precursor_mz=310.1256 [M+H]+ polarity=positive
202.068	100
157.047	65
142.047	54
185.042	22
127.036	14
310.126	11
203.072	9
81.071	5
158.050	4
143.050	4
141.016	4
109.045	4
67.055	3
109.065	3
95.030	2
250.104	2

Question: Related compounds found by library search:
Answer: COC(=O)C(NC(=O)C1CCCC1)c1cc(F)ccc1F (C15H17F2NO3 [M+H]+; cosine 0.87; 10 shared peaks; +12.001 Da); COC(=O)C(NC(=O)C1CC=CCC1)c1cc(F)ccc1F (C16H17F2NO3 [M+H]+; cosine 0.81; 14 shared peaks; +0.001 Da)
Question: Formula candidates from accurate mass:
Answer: C9H17F2N7OS (0.0 ppm), C13H18F3NO4 (-1.5 ppm), C16H17F2NO3 (+2.2 ppm), C11H17F6NO2 (+6.4 ppm); 33 CHNOPSFCl formulas within 10 ppm
Question: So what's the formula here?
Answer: C16H17F2NO3
Question: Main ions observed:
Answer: 202.068 C9H10F2NO2+, 157.047 C8H7F2O+, 142.047 C7H6F2N+
Question: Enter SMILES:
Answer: COC(=O)C(NC(=O)CC1C=CCC1)c1cc(F)ccc1F
Question: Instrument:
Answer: Bruker timsTOF Pro 2
Question: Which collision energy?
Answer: 20/40/60 eV combined
Question: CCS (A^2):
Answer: 167.4
